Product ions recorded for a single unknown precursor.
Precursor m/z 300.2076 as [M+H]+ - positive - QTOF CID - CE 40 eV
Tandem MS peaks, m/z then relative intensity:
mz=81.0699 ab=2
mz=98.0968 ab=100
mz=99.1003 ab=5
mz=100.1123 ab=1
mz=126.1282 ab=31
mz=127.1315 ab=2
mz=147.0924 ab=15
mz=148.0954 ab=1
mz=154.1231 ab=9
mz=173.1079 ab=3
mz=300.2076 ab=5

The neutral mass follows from [M+H]+ as 300.2076 - 1.0073 = 299.2003 Da.
11 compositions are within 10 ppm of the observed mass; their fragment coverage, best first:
C18H25N3O +1.9 ppm, 95%
C8H23F2N9O +3.2 ppm, 89%
C11H22FN9 +7.0 ppm, 88%
C8H26FN9S -4.2 ppm, 87%
C15H26FN3O2 -1.9 ppm, 84%
C18H25N3O was retained as the molecular formula: +1.9 ppm, RDBE 8, best fragment agreement.
My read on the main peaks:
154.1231 C9H16NO+, loss of C9H10N2
147.0924 C9H11N2+, loss of C9H15NO
126.1282 C8H16N+, loss of C10H10N2O
98.0968 C6H12N+, loss of C12H14N2O
Product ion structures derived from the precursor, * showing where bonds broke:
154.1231 *C(C)C(=O)N1CCCCCC1
147.0924 *n1cnc2cc(C)c(C)cc21
98.0968 *N1CCCCCC1
All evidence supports C18H25N3O with the connectivity Cc1cc2ncn(C(C)C(=O)N3CCCCCC3)c2cc1C.
